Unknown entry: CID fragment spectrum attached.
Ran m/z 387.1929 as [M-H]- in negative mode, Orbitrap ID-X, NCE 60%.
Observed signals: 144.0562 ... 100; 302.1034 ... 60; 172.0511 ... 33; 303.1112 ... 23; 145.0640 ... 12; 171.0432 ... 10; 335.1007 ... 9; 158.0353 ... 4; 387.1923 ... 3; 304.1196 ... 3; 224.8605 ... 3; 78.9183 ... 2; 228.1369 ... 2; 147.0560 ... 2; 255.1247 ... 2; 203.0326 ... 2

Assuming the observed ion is [M-H]-, M is 387.1929 + 1.0073 = 388.2002 Da.
Q: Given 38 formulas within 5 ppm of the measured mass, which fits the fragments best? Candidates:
C17H24F4N6 +0.8 ppm, 65%
C14H28N8O3S -0.9 ppm, 76%
C22H24N6O -2.5 ppm, 94%
C14H26ClFN10 -3.3 ppm, 85%
Top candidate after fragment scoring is C22H24N6O at -2.5 ppm with RDBE 14.
Peak-by-peak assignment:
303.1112 C17H13N5O-, loss of C5H10N
302.1034 C17H12N5O-, loss of C5H11N
172.0511 C9H6N3O-, loss of C13H17N3
158.0353 C8H4N3O-, loss of C14H19N3
145.0640 C8H7N3-, loss of C14H16N3O
144.0562 C8H6N3-, loss of C14H17N3O
Solution: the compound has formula C22H24N6O and SMILES CC1CCCN1Cc1nc2ccc(NC(=O)c3ccc4c(cnn4C)c3)cc2[nH]1.
Based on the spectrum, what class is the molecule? Organoheterocyclic compounds > Benzimidazoles
